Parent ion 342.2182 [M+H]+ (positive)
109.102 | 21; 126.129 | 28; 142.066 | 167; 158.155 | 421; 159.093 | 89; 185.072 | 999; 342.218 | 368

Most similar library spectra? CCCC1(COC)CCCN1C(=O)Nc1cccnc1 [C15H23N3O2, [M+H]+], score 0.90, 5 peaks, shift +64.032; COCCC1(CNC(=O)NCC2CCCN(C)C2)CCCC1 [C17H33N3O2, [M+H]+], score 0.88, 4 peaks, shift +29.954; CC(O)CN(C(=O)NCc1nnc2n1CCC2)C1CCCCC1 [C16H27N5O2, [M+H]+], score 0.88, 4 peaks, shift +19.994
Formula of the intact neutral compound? C20H27N3O2
Q: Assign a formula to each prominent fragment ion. 185.072 C11H9N2O+; 158.155 C9H20NO+; 142.066 C10H8N+
Annotated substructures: methoxy, urea, benzene ring, pyridine
Q: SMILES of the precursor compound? C1(CCOC)(CNC(=O)NCc2cccc3cccnc23)CCCC1
Instrument: Bruker timsTOF Pro 2
Energy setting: 20 eV
CCS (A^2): 184.3
